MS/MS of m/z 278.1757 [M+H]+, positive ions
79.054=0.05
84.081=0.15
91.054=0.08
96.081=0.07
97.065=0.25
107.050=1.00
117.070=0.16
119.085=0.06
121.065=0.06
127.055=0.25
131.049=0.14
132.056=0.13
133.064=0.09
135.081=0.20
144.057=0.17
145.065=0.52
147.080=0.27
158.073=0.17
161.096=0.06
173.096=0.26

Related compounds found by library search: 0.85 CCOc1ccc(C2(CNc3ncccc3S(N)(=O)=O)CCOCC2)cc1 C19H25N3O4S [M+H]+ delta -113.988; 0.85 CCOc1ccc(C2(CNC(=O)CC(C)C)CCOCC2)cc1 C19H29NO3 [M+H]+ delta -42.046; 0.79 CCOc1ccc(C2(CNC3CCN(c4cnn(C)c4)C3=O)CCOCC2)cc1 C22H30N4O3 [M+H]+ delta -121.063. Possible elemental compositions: C9H23N7OS (-0.2 ppm), C16H23NO3 (+2.3 ppm), C11H24ClN5O (+5.4 ppm), C13H27NO3S (-9.9 ppm); 9 CHNOPSFCl formulas within 10 ppm. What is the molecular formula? C16H23NO3. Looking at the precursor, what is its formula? C16H24NO3+. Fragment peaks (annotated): 147.080 C10H11O+, 145.065 C10H9O+, 107.050 C7H7O+. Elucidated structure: c1(C2(CNC(C)=O)CCOCC2)ccc(OCC)cc1. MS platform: Bruker timsTOF Pro 2. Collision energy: 40 eV. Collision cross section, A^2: 168.1.
